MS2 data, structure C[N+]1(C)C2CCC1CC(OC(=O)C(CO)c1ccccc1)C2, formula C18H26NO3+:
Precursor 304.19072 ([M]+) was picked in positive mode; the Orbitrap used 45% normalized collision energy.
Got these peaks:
46.06499:6 91.05394:3 93.06956:17 95.08518:3 138.12744:100 304.19135:7
